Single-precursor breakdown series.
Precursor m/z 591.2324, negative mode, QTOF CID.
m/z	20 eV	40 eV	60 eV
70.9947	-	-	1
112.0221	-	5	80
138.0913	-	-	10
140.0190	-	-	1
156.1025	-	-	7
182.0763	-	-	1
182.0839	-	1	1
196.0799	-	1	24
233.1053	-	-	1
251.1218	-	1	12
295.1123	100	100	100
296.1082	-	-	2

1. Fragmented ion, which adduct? [2M-H]-
2. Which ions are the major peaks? 295.1123 C14H19N2O3S-, 251.1218 C13H19N2OS-, 196.0799 C10H14NOS-, 112.0221 C5H6NS-
3. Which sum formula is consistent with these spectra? C14H20N2O3S
4. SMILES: CCc1ncc(C(=O)N2CCCC(CCC(=O)O)C2)s1
5. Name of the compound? 3-[1-(2-ethyl-1,3-thiazole-5-carbonyl)piperidin-3-yl]propanoic acid
